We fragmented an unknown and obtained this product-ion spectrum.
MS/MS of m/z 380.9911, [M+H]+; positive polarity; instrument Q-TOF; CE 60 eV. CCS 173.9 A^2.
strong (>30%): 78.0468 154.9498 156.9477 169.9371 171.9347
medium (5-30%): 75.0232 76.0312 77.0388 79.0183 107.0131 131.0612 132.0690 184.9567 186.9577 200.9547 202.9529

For [M+H]+ the neutral molecule weighs 380.9911 - 1.0073 = 379.9838.
The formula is C15H13BrN2O3S (+2.1 ppm, RDBE 10).
Explaining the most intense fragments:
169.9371 C6H3BrO+, loss of C9H11N2O2S
154.9498 C6H4Br+, loss of C9H10N2O3S
132.0690 C8H8N2+, loss of C7H6BrO3S
131.0612 C8H7N2+, loss of C7H7BrO3S
78.0468 C6H6+, loss of C9H8BrN2O3S
77.0388 C6H5+, loss of C9H9BrN2O3S; phenyl
76.0312 C6H4+, loss of C9H10BrN2O3S
Structural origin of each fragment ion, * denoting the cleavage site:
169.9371 *Oc1cc(*)ccc1Br
154.9498 *c1ccc(Br)c(*)c1
132.0690 *n1c(C)nc2ccccc21
131.0612 *n1c(C)nc2ccccc21
The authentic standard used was 1-(4-bromo-3-methoxybenzenesulfonyl)-2-methyl-1H-1,3-benzodiazole, C15H13BrN2O3S, SMILES COc1cc(S(=O)(=O)n2c(C)nc3ccccc32)ccc1Br.
